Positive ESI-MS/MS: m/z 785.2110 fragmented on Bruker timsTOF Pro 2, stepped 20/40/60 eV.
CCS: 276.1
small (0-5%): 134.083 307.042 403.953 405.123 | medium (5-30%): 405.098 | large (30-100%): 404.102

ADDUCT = [2M+Na]+
FORMULA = C17H21Cl2N5O
GROUPS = amide, secondary amine, benzene ring, pyrrolidine, aryl chloride
SMILES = CC(Cc1c(Cl)cccc1Cl)NC(=O)c1cn(CC2CCCN2)nn1
